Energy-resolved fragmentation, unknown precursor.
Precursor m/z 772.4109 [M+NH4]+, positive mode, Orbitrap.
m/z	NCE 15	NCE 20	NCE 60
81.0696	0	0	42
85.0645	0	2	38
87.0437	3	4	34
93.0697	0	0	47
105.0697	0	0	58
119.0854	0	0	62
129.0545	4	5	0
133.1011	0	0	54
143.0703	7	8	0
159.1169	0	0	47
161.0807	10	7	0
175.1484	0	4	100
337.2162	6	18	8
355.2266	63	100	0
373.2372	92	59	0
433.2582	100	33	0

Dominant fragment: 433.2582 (C25H37O6+) at low energy, 175.1484 (C13H19+) at high energy.
Question: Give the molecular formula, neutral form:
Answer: C38H58O15
Question: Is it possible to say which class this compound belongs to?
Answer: Lipids and lipid-like molecules > Steroids and steroid derivatives > Steroid lactones
Question: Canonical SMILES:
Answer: COC1C(O)C(C)OC(OC2C(CO)OC(OC3CC4CCC5C(CCC6(C)C(C7=CC(=O)OC7)CCC56O)C4(C)C(OC(C)=O)C3)C(O)C2O)C1O
